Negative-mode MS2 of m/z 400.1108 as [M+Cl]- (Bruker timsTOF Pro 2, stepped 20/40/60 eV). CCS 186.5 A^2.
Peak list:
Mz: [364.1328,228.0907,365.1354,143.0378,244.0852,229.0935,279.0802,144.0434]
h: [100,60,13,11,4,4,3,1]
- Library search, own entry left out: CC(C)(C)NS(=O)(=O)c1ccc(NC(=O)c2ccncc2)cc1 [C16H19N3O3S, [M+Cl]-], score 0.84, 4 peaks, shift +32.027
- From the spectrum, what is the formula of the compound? C17H23N3O4S
- Fragment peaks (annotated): 364.1328 C17H22N3O4S-
- Identify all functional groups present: amide, sulfonamide, benzene ring, pyridine
- Putative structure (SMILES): CCN(CC)S(=O)(=O)c1ccc2nc(O)cc(C(=O)NC(C)C)c2c1
